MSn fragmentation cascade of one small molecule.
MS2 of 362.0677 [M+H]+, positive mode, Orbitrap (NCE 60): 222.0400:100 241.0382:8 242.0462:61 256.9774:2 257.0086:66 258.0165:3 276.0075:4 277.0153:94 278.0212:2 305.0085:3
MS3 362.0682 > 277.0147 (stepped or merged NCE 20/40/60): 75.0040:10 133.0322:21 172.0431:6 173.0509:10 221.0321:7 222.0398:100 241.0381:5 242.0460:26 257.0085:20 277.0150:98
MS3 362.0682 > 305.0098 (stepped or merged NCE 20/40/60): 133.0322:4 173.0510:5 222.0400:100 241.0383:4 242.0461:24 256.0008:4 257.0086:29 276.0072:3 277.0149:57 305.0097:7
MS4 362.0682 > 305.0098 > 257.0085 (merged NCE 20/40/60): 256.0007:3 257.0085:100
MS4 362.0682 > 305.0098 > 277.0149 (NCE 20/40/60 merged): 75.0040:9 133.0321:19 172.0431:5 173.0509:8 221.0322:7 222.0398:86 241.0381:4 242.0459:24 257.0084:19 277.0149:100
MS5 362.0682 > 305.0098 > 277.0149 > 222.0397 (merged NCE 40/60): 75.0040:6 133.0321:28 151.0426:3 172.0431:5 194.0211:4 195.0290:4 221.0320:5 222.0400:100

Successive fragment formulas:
C15H13ClF4N3O+ -(C4H7NO)-> C11H6ClF4N2+
C15H13ClF4N3O+ -(C3H7N)-> C12H6ClF4N2O+ -(CHFO)-> C11H5ClF3N2+
C15H13ClF4N3O+ -(C3H7N)-> C12H6ClF4N2O+ -(CO)-> C11H6ClF4N2+ -(ClFH)-> C11H5F3N2+
Formula	C15H12ClF4N3O
Smiles	Fc1cc(Cl)c(C(=O)NC2CC2)cc1-c1nc(C(F)(F)F)cn1C
